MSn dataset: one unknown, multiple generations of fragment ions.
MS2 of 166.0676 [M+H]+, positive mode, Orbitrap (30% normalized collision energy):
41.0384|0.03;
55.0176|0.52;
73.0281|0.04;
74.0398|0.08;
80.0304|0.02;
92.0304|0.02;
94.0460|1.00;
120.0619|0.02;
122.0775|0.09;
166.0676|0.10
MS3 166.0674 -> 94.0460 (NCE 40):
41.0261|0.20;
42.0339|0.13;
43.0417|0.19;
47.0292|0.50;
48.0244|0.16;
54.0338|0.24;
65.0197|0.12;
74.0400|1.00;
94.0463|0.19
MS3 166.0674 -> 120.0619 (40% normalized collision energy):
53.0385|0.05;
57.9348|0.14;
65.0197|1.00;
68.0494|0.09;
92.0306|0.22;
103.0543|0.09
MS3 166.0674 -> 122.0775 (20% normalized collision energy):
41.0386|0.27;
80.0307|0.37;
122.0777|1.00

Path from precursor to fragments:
C6H10F2NO2+ -(C3H4O2)-> C3H6F2N+
C6H10F2NO2+ -(CH2O2)-> C5H8F2N+
C6H10F2NO2+ -(CO2)-> C5H10F2N+
Q: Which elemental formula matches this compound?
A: C6H9F2NO2
Q: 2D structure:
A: O=C(O)C1CN(CC(F)F)C1
